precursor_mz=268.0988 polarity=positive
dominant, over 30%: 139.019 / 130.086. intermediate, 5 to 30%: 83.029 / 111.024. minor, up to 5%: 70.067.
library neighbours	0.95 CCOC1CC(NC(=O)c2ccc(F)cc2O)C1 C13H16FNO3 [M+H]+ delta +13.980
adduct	[M+H]+
formula	C13H14FNO4
fragments	139.019 C7H4FO2+; 130.086 C6H12NO2+; 111.024 C6H4FO+; 83.029 C5H4F+
smiles	c1cc(C(=O)N(CC(=O)OC)C2CC2)c(F)cc1O
instrument	Bruker timsTOF Pro 2
collision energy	20/40/60 eV combined
ccs	221.2
